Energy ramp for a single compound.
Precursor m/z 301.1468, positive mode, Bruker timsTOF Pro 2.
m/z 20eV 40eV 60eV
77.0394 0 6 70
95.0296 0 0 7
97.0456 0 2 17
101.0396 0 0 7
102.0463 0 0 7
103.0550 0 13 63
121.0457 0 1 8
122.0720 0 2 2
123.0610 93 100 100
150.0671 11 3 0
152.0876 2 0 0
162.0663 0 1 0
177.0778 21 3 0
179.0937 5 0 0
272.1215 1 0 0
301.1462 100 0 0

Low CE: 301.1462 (C16H18FN4O+) most intense. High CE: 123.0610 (C8H8F+) most intense.
{"adduct": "[M+H]+", "fragments": "177.0778 C8H9N4O+, 150.0671 C7H8N3O+, 123.0610 C8H8F+, 97.0456 C6H6F+", "formula": "C16H17FN4O", "name": "[(5-fluoro-2-methylphenyl)methyl]({2-[5-(furan-2-yl)-4H-1,2,4-triazol-3-yl]ethyl})amine", "smiles": "Cc1ccc(F)cc1CNCCc1nnc(-c2ccco2)[nH]1"}
